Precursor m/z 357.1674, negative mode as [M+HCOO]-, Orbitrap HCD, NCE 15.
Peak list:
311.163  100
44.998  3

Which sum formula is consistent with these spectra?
C16H20N6O
Top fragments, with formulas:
311.163 C16H19N6O-
Elucidated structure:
Cc1cc(C)cc(Nc2nc(NCCO)c3cnn(C)c3n2)c1
